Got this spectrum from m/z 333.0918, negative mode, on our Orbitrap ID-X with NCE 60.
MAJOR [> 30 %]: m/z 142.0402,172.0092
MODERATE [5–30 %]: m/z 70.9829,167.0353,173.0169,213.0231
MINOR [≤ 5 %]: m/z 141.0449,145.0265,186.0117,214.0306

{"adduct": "[M-H]-", "formula": "C17H14N6S", "smiles": "c1ccc(CNc2nc(-c3cccc(-n4cnnn4)c3)cs2)cc1"}
